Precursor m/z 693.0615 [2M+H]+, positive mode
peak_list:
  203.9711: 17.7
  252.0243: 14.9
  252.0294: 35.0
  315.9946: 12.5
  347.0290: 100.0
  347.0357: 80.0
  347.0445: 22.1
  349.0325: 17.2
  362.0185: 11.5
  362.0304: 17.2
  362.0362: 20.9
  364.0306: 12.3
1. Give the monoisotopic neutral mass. 346.0257
2. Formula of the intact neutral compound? C13H12F2N2O3S2
3. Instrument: Bruker timsTOF Pro 2
4. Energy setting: 20/40/60 eV combined
5. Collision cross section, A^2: 234.5
